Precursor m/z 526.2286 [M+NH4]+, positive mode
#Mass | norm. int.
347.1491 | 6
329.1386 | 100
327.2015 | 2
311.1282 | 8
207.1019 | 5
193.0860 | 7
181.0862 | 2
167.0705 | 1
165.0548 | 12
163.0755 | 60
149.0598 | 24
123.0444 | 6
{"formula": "C25H32O11", "class": "Phenylpropanoids and polyketides > Diarylheptanoids > Linear diarylheptanoids", "np_class": "Shikimates and Phenylpropanoids; Diarylheptanoids; Linear diarylheptanoids", "name": "Hirsutanonol5-O-glucoside", "smiles": "O=C(CCc1ccc(O)c(O)c1)CC(CCc1ccc(O)c(O)c1)OC1OC(CO)C(O)C(O)C1O", "main_genus": "Alnus", "instrument": "Orbitrap ID-X", "collision_energy": "NCE 20"}
